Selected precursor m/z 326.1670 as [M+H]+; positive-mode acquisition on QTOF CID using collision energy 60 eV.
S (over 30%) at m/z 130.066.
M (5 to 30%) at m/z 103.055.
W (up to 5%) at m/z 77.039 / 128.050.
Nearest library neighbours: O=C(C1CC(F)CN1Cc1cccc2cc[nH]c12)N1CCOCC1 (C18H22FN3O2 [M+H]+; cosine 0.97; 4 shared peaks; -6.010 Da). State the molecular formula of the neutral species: C19H20FN3O. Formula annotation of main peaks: 130.066 C9H8N+. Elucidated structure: CCN(CC(=O)Nc1cccc(F)c1)Cc1ccc2[nH]ccc2c1. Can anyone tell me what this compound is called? 2-{ethyl[(1H-indol-5-yl)methyl]amino}-N-(3-fluorophenyl)acetamide.
